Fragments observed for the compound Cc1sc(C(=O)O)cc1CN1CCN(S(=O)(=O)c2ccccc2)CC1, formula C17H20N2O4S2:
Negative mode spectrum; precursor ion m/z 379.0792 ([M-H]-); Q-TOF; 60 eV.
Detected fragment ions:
#m/e	Abundance	label
63.9618	0.04	O2S-
64.9692	0.04	HO2S-
77.0384	0.15	C6H5-
92.0497	0.03
93.0325	0.03
109.0112	0.26	C6H5S-
141.0012	1.00	C6H5O2S-
149.0394	0.06
156.0114	0.06	C6H6NO2S-
157.0761	0.03
Ion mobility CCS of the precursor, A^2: 202.3
